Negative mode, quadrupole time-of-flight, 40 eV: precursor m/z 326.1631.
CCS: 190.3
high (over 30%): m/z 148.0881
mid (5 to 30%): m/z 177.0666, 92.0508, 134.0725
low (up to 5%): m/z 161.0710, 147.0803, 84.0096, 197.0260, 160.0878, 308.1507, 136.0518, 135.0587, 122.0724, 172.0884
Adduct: [M-H]-
Candidate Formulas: C14H30FNO2S2 (+0.5 ppm), C15H26N3O3P (-2.5 ppm), C17H21N5O2 (+2.6 ppm), C16H26ClN3O2 (-3.0 ppm), C10H26FN7S2 (+8.7 ppm); 30 CHNOPSFCl formulas within 10 ppm
Formula: C17H21N5O2
Precursor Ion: C17H20N5O2-
Fragments: 177.0666 C9H9N2O2-; 148.0881 C8H10N3-; 92.0508 C6H6N-
Groups: amide; pyridine
Smiles: Cc1ncccc1C(=O)NCC1CCC(c2nc(C3CC3)n[nH]2)O1
